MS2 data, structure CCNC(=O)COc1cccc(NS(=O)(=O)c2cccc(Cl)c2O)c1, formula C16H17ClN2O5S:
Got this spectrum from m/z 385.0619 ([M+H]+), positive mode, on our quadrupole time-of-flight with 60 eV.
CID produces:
65.0385 4 = C5H5+ / 72.9841 6 / 77.0395 11 = C6H5+ / 78.0341 5 = C5H4N+ / 80.0500 14 = C5H6N+ / 86.0603 10 = C4H8NO+ / 92.0498 44 = C6H6N+ / 93.0336 9 = C6H5O+ / 94.0647 33 = C6H8N+ / 99.0004 24 = C5H4Cl+ / 104.0505 23 = C7H6N+ / 108.0437 4 = C6H6NO+ / 109.0527 100 / 110.0598 57 = C6H8NO+ / 120.0439 8 = C7H6NO+ / 121.0531 4 / 122.0604 65 = C7H8NO+ / 142.9887 8 / 174.9578 4 / 212.0705 13.
